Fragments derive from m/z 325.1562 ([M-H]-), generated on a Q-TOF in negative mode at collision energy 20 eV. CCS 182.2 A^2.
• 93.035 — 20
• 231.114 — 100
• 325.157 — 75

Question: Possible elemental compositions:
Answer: C11H24ClFN6O2 (+0.4 ppm), C19H22N2O3 (+1.3 ppm), C9H20F6N6 (-5.8 ppm), C16H26N2O3S (-9.0 ppm), C15H18N8O (+9.6 ppm); 39 CHNOPSFCl formulas within 10 ppm
Question: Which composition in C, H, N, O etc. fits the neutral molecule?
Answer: C19H22N2O3
Question: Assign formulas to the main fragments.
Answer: 231.114 C13H15N2O2-, 93.035 C6H5O-
Question: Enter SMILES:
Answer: Cc1cc(=O)c(C(=O)NC2CCCCC2Oc2ccccc2)c[nH]1
